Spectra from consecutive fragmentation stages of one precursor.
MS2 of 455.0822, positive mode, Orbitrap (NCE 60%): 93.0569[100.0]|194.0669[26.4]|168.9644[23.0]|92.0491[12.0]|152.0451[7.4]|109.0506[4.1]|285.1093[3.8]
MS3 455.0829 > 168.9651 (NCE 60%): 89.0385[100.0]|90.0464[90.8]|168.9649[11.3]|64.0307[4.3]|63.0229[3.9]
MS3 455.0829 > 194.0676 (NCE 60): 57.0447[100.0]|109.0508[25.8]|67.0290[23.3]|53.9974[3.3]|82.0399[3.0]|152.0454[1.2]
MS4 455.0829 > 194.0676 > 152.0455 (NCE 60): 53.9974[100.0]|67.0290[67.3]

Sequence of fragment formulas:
C20H20BrN6O2+ -(C13H14N6O2)-> C7H6Br+
C20H20BrN6O2+ -(C13H12BrN)-> C7H8N5O2+ -(CH2N2)-> C6H6N3O2+
Which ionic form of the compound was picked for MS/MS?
[M+H]+
Molecular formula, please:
C20H19BrN6O2
Which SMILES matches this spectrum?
Cn1c(=O)c2c(nc(NCc3cccnc3)n2Cc2cccc(Br)c2)n(C)c1=O
